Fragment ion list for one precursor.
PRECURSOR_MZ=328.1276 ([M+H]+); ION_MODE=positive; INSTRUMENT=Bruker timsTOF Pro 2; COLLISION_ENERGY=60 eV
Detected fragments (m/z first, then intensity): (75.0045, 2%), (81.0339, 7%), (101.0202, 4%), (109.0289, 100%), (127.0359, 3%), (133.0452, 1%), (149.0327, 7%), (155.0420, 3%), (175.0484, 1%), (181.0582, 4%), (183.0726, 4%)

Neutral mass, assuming [M+H]+: 328.1276 - 1.0073 = 327.1203 Da.
10 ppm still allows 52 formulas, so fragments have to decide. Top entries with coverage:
C10H14FN9O3 -0.1 ppm, 100%
C16H20F2NO2P +1.1 ppm, 100%
C15H16F3N3O2 +2.6 ppm, 100%
C13H13N9O2 +3.4 ppm, 100%
C10H17N9O2S -6.9 ppm, 100%
Same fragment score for C15H16F3N3O2 and C13H13N9O2; reported formula C15H16F3N3O2 (error +2.6 ppm, RDBE 8).
Main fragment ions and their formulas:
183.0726 C9H9F2N2+, loss of C6H8FNO2
155.0420 C7H5F2N2+, loss of C8H12FNO2
149.0327 C5H4F3N2+, loss of C10H13NO2
109.0289 C6H5O2+, loss of C9H12F3N3
81.0339 C5H5O+, loss of C10H12F3N3O
Substructures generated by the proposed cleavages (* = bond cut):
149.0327 *C(*)c1cc(C(F)(F)F)[nH]n1
109.0289 *C(=O)c1occc1C
81.0339 *c1occc1C
Compound: Cc1ccoc1C(=O)N1CCCC(c2cc(C(F)(F)F)[nH]n2)C1; Formula: C15H16F3N3O2
WARNING: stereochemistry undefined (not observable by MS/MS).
